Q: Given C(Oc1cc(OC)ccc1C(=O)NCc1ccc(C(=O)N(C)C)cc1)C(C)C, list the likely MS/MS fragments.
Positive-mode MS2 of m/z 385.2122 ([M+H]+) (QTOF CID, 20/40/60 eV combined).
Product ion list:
dominant at m/z 151.0395 [C8H7O3+], 179.1183 [C10H15N2O+], 134.0970 [C9H12N+].
intermediate at m/z 385.2127 [C22H29N2O4+], 162.0920 [C10H12NO+], 207.1019 [C12H15O3+], 329.1499 [C18H21N2O4+], 134.0606 [C8H8NO+], 105.0704, 118.0418 [C8H6O+], 91.0546 [C7H7+].
minor at m/z 95.0495 [C6H7O+].
